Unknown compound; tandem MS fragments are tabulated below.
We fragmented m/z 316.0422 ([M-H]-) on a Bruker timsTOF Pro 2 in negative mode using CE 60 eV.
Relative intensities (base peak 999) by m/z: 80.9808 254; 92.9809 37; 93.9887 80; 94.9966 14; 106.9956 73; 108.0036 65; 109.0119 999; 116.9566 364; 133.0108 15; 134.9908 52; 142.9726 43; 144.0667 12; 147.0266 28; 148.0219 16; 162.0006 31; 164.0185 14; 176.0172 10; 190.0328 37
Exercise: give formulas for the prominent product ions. 116.9566 C4H2ClS-; 109.0119 C6H5S-; 80.9808 C4HS-
Which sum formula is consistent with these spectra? C13H16ClNO4S
Identify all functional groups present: carboxylic acid, amide, morpholine, thiophene, aryl chloride
SMILES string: O=C(O)CC1CN(C(=O)CCc2ccc(Cl)s2)CCO1
Structure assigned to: 2-{4-[3-(5-chlorothiophen-2-yl)propanoyl]morpholin-2-yl}acetic acid
